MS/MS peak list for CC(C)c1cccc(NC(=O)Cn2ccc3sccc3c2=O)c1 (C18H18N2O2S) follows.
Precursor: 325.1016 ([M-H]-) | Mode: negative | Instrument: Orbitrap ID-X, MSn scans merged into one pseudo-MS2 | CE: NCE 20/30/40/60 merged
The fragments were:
41.998:284 56.980:139 82.996:48 109.011:71 120.999:74 130.029:50 131.037:50 150.001:792 164.017:999 325.100:575
